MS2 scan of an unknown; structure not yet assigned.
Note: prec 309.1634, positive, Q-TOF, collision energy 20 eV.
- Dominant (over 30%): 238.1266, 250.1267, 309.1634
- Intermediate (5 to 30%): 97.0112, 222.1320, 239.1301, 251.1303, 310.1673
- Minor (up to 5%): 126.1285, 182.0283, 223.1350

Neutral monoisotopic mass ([M+H]+): 309.1634 - 1.0073 = 308.1561 Da
27 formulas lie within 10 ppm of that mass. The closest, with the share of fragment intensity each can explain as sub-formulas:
C16H24N2O2S +0.9 ppm, 86%
C13H22F2N2O4 +4.4 ppm, 86%
C9H21FN8OS +5.9 ppm, 86%
C16H21FN2O3 +8.1 ppm, 88%
While C16H24N2O2S and C16H21FN2O3 explain an equal share of the peaks, the assignment goes to C16H24N2O2S (+0.9 ppm, RDBE 6).
With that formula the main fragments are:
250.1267 C14H20NOS+, loss of C2H5NO
238.1266 C13H20NOS+, loss of C3H5NO
222.1320 C13H20NS+, loss of C3H5NO2
97.0112 C5H5S+, loss of C11H20N2O2
Proposed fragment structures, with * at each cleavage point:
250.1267 *Cc1ccc(C(=O)N2CCCC(C)(CC)C2)s1
238.1266 *c1ccc(C(=O)N2CCCC(C)(CC)C2)s1
97.0112 *Cc1ccc(*)s1
Match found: C16H24N2O2S / CCC1(C)CCCN(C(=O)c2ccc(CNC(C)=O)s2)C1
